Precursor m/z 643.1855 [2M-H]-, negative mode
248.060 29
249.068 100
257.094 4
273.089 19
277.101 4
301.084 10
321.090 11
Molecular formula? C15H15FN2O5. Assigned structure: Cc1nc(C)c(C(=O)Nc2ccc(OC(C)C(=O)O)c(F)c2)o1. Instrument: Bruker timsTOF Pro 2. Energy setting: 40 eV. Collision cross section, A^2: 236.1.
